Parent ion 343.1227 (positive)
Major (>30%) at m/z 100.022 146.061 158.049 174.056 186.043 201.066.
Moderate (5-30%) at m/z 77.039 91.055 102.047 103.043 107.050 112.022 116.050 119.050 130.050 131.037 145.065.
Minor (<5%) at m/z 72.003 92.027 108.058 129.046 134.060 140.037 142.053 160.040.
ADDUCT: [M+H]+
CANDIDATE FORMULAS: C17H18N4O2S (+1.1 ppm), C14H19FN4O3S (-2.2 ppm), C12H18F4N4OS (+4.9 ppm), C16H20ClF5 (-5.7 ppm), C9H17ClF2N8O2 (+6.8 ppm); 77 CHNOPSFCl formulas within 10 ppm
FORMULA: C17H18N4O2S
DIAGNOSTIC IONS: 77.039 = phenyl
GROUPS: amide; methoxy; benzene ring; pyrazole; thiazole
SMILES: COc1ccc(-c2n[nH]cc2C(=O)N(C)Cc2nc(C)cs2)cc1
INSTRUMENT: Bruker timsTOF Pro 2
COLLISION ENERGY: 60 eV
CCS: 179.6
